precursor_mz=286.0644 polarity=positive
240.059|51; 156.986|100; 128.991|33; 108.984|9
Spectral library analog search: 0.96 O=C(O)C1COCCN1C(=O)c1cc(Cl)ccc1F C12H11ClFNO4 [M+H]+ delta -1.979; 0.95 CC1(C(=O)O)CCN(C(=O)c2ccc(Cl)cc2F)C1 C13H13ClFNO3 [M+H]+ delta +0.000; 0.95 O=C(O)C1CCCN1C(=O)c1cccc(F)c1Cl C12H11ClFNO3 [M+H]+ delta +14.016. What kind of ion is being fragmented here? [M+H]+. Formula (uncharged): C13H13ClFNO3. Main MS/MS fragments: 240.059 C12H12ClFNO+; 156.986 C7H3ClFO+; 128.991 C6H3ClF+. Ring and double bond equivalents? 7. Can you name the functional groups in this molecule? carboxylic acid; amide; benzene ring; aryl fluoride; aryl chloride. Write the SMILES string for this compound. Fc1ccc(Cl)cc1C(=O)NC1(C(=O)O)CCCC1. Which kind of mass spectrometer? Bruker timsTOF Pro 2. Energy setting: 20/40/60 eV combined. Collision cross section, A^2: 158.6.
